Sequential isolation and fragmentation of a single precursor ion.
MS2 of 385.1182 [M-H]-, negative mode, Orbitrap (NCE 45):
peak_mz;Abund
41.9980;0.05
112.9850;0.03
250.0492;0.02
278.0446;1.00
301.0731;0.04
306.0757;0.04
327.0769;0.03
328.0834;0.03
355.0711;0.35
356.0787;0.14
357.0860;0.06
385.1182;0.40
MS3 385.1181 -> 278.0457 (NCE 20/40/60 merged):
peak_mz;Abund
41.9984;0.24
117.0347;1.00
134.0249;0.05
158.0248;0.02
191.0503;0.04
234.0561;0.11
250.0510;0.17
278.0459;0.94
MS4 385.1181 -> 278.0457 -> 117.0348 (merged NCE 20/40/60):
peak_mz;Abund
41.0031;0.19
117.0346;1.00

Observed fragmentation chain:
C23H17N2O4- -(C7H9N)-> C16H8NO4- -(C8H3NO3)-> C8H5O-
What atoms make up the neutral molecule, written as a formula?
C23H18N2O4
Predicted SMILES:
CCOc1ccccc1-c1cc(=O)c2ccc(NC(=O)c3ccncc3)cc2o1
